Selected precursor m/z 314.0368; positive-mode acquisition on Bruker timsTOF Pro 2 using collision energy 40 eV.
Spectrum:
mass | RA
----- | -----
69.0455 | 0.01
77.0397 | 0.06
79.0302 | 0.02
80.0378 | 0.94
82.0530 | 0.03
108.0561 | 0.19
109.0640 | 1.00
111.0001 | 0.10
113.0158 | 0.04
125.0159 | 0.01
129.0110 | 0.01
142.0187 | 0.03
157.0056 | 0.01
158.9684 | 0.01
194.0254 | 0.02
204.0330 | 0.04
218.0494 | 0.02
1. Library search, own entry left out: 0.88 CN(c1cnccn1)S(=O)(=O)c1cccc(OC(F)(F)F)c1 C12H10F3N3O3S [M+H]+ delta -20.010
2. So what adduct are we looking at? [M+H]+
3. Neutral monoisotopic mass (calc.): 313.0288
4. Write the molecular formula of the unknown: C12H12ClN3O3S
5. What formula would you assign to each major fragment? 111.0001 C6H4Cl+, 109.0640 C7H9O+, 108.0561 C5H6N3+, 80.0378 C4H4N2+, 77.0397 C6H5+
6. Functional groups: methoxy, sulfonamide, benzene ring, aryl chloride
7. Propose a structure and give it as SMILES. COc1ccc(Cl)cc1S(=O)(=O)N(C)c1cnccn1
